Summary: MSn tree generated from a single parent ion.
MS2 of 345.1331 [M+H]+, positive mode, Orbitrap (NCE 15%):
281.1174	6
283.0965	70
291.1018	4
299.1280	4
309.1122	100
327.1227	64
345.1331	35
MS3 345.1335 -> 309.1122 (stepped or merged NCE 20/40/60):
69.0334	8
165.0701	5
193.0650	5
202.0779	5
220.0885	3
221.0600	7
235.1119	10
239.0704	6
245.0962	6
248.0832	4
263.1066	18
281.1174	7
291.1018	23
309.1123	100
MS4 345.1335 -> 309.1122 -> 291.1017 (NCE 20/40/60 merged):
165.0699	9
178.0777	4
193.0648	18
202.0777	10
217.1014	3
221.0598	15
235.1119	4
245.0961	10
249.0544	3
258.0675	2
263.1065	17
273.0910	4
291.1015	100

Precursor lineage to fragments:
C19H21O6+ -(H4O2)-> C19H17O4+ -(H2O)-> C19H15O3+
So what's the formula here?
C19H20O6
Chemical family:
Benzenoids / Tetralins
Structure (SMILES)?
CC1CC(=O)C2=C(C1)CC(O)C1(O)C2C(=O)c2cccc(O)c2C1O
Compound:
Elmycin A
Genus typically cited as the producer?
Streptomyces
